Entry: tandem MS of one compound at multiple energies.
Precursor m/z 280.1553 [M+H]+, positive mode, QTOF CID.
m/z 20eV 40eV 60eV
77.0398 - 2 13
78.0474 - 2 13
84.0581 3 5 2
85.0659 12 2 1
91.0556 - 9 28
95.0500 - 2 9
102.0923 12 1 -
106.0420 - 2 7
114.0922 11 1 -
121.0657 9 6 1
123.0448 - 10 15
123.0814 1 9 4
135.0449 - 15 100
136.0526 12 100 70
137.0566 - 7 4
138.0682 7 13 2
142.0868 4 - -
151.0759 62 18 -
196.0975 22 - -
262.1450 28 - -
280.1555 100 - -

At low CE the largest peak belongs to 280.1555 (C15H22NO4+); by high CE, 135.0449 (C8H7O2+) is largest.
- List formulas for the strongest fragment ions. 262.1450 C15H20NO3+; 196.0975 C10H14NO3+; 151.0759 C9H11O2+; 138.0682 C8H10O2+; 136.0526 C8H8O2+; 135.0449 C8H7O2+; 123.0448 C7H7O2+; 114.0922 C6H12NO+
- From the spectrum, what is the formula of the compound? C15H21NO4
- Top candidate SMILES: C(Oc1ccc(C)cc1OC)C(=O)NCC1CCCO1
